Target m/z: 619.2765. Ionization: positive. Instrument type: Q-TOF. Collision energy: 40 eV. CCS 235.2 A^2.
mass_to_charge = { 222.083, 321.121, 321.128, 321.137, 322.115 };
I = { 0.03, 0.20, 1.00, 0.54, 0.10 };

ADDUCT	[2M+Na]+
FORMULA	C16H18N4O2
RDBE	10
